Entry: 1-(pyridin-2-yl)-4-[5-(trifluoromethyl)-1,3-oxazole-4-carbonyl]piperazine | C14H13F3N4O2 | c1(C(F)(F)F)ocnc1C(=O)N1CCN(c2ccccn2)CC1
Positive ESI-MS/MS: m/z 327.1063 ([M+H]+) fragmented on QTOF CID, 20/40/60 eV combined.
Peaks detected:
78.0347 8
113.9990 6
121.0766 25
163.0121 11
163.9960 28
207.0384 14
284.0648 5
327.1073 100
CCS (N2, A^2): 165.7
